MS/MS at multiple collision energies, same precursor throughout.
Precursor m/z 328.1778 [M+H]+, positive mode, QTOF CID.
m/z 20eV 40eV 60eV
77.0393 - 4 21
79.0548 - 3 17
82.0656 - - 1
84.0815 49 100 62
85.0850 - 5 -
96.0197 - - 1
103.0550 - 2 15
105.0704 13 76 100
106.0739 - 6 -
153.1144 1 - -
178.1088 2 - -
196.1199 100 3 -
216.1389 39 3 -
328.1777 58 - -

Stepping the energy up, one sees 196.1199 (C8H14N5O+) lose its lead to 105.0704 (C8H9+).
FRAGMENTS	216.1389 C14H18NO+, 196.1199 C8H14N5O+, 105.0704 C8H9+, 103.0550 C8H7+, 84.0815 C5H10N+, 79.0548 C6H7+, 77.0393 C6H5+
FORMULA	C17H21N5O2
SMILES	NC(=O)c1ncn(C2CCCN(C(=O)Cc3ccccc3C)C2)n1
